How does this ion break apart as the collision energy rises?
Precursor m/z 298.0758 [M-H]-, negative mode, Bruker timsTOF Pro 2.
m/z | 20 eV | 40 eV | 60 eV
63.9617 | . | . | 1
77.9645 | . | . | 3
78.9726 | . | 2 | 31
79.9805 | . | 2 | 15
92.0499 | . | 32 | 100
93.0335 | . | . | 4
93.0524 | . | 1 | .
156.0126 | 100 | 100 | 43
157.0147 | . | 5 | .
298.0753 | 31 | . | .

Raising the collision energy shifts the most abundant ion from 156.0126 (C6H6NO2S-) to 92.0499 (C6H6N-).
{"formula": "C13H17NO5S", "smiles": "O=C(O)C1(CNS(=O)(=O)c2ccccc2)CCOCC1"}
